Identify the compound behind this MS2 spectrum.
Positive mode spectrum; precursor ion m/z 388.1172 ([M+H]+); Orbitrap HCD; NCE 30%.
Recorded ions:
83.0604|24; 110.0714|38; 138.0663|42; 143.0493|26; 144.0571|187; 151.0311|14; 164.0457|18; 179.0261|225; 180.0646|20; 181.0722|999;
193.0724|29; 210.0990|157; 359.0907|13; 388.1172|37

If [M+H]+ is correct, the neutral compound is 388.1172 - 1.0073 = 387.1099 Da.
formula_candidates=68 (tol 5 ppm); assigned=C18H18ClN5O3; error=+0.3 ppm; rdbe=12
Explained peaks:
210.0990 C8H12N5O2+, loss of C10H7ClO
181.0722 C7H9N4O2+, loss of C11H10ClNO
179.0261 C10H8ClO+, loss of C8H11N5O2
138.0663 C6H8N3O+, loss of C12H11ClN2O2
110.0714 C5H8N3+, loss of C13H11ClN2O3
Fragment-to-structure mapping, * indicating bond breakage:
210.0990 *NCC1(c2nccn2C)NC(=O)NC1=O
181.0722 *C1(c2nccn2C)NC(=O)NC1=O
179.0261 *C(=O)C1CC1c1ccc(Cl)cc1
All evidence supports C18H18ClN5O3 with the connectivity C1C(C(=O)NCC2(c3nccn3C)NC(=O)NC2=O)C1c1ccc(Cl)cc1.
